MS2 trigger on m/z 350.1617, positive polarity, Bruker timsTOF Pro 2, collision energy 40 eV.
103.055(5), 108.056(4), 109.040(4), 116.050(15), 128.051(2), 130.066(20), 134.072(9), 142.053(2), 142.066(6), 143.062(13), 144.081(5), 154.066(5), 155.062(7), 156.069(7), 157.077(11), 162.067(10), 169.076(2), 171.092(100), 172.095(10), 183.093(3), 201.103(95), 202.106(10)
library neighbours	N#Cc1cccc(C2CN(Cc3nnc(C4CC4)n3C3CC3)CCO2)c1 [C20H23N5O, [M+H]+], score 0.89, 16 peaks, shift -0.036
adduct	[M+H]+
neutral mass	349.1539
candidate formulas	C19H19N5O2 (+1.6 ppm), C14H25FN3O4P (-6.4 ppm), C14H17F2N9 (-8.8 ppm); 55 CHNOPSFCl formulas within 10 ppm
formula	C19H19N5O2
fragments	201.103 C12H13N2O+, 171.092 C11H11N2+, 162.067 C8H8N3O+, 157.077 C10H9N2+, 143.062 C9H7N2+, 134.072 C7H8N3+, 130.066 C9H8N+, 116.050 C8H6N+
smiles	C1(c2cccc(C#N)c2)CN(Cc2cc(-c3cnn(C)c3)no2)CCO1
